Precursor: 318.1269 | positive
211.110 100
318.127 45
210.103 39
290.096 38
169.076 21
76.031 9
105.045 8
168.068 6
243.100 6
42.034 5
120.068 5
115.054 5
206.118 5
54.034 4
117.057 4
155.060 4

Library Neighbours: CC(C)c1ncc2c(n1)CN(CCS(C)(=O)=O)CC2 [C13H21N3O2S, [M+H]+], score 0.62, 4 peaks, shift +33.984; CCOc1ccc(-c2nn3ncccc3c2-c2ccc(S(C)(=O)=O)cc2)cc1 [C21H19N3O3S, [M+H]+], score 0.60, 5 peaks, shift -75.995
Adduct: [M+H]+
Formula: C16H19N3O2S
Groups: sulfone, aniline nitrogen, benzene ring, pyrimidine
Smiles: Cc1nc(Nc2ccc(S(C)(=O)=O)cc2)cc(C2CCC2)n1
Instrument: Orbitrap ID-X, MSn scans merged into one pseudo-MS2
Collision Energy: merged NCE 20/40/45/60
